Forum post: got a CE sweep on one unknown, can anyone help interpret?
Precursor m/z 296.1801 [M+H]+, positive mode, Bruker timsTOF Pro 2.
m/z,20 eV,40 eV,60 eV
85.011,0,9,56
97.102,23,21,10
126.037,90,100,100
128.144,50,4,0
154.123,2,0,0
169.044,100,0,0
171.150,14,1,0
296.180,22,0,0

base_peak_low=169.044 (C7H9N2OS+); base_peak_high=126.037 (C6H8NS+)
- Fragment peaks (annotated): 171.150 C9H19N2O+; 169.044 C7H9N2OS+; 128.144 C8H18N+; 126.037 C6H8NS+; 97.102 C7H13+
- What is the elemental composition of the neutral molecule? C15H25N3OS
- Compound: 1-methyl-3-[1-(2-methyl-1,3-thiazol-4-yl)ethyl]-1-(4-methylcyclohexyl)urea
- Structure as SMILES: Cc1nc(C(C)NC(=O)N(C)C2CCC(C)CC2)cs1
